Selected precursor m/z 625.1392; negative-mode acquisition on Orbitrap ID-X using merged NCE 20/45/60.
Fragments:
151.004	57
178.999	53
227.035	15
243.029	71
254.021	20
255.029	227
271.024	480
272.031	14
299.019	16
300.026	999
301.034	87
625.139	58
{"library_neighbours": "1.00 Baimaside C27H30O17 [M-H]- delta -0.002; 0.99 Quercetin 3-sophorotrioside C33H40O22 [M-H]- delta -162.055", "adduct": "[M-H]-", "formula": "C27H30O17", "diagnostic_ions": "151.004 = flavonoid A-ring RDA ion (1,3A-)", "groups": "phenol; alcohol; glycoside; benzene ring", "smiles": "OC1C(Oc2c(-c3ccc(O)c(O)c3)oc3cc(O)cc(O)c3c2=O)OC(CO)C(OC2OC(CO)C(O)C(O)C2O)C1O"}
